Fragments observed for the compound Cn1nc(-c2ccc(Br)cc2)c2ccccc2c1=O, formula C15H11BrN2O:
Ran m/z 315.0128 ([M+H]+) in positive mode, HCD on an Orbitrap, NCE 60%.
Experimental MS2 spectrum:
- m/z 235.0863 (I=100)
- m/z 179.0726 (I=44)
- m/z 130.0280 (I=34)
- m/z 131.0601 (I=34)
- m/z 182.9549 (I=25)
